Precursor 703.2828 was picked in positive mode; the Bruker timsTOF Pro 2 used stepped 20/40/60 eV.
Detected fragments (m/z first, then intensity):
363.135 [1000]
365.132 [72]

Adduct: [2M+Na]+
Formula: C16H24N2O4S
Precursor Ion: C32H48N4NaO8S2+
Fragments: 363.135 C16H24N2NaO4S+
